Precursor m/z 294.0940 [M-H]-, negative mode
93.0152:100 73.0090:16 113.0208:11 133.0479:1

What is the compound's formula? C15H15F2NO3
Note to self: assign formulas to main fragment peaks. 113.0208 C6H3F2-
Can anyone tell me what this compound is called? 2-{[cyclopropyl(2,5-difluorophenyl)methyl]carbamoyl}cyclopropane-1-carboxylic acid
Annotation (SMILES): O=C(O)C1CC1C(=O)NC(c1cc(F)ccc1F)C1CC1
Which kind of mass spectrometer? Bruker timsTOF Pro 2
Which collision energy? 60 eV
Collision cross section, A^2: 167.1
